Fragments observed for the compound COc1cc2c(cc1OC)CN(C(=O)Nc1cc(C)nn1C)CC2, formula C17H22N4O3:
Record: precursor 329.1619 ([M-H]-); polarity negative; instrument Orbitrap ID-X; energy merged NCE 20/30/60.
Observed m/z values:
41.9981 7 CNO-
95.0484 22 C4H5N3-
103.0297 2
108.0563 2 C5H6N3-
110.0719 100 C5H8N3-
130.0657 2 C9H8N-
133.0402 5
135.0446 4 C8H7O2-
161.0476 25
162.0554 4 C9H8NO2-
174.0554 6 C10H8NO2-
176.0711 9 C10H10NO2-
329.1616 84 C17H21N4O3-
